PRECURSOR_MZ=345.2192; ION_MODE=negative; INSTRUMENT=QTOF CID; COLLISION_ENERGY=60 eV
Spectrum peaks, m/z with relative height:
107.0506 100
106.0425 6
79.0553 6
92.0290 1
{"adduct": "[M-H]-", "formula": "C20H30N2O3", "smiles": "O=C(Cc1cccc(O)c1)NCC1(CN2CCOCC2)CCCCC1"}
